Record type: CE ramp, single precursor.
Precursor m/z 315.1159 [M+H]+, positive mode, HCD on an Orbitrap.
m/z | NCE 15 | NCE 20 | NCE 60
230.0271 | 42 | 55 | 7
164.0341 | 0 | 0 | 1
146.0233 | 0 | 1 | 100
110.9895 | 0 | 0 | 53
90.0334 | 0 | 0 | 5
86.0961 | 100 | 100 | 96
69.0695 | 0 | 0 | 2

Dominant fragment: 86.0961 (C5H12N+) at low energy, 146.0233 (C8H4NO2+) at high energy.
Formula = C17H18N2O2S
Smiles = C(=O)(c1ccccc1NC(=O)c1cccs1)N1CCCCC1
